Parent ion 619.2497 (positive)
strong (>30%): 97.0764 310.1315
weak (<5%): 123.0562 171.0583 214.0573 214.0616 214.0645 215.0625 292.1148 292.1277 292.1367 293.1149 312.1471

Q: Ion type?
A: [2M+H]+
Q: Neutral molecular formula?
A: C16H15N5O2
Q: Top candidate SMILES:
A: n1c(C)c(C(=O)Nc2cccc(Oc3cccnn3)c2)cn1C
Q: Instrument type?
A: Bruker timsTOF Pro 2
Q: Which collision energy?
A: 40 eV
Q: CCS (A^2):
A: 238.8
